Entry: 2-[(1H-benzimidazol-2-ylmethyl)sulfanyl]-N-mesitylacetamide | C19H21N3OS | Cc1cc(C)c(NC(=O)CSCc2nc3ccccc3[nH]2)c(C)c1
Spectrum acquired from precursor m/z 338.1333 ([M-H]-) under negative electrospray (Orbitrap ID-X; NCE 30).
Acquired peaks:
strong (>30%): 161.017 [C8H5N2S-]
medium (5-30%): 207.071 [C11H13NOS-] 208.079 [C11H14NOS-] 304.145
weak (<5%): 206.064 [C11H12NOS-]
